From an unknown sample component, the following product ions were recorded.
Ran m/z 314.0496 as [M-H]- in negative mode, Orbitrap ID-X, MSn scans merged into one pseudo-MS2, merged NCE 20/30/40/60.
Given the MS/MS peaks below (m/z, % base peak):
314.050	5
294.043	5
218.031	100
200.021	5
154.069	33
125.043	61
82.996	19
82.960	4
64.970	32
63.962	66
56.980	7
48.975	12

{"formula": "C11H16F3NO2S2", "smiles": "CC(C)(CNS(=O)(=O)CCC(F)(F)F)c1ccsc1"}
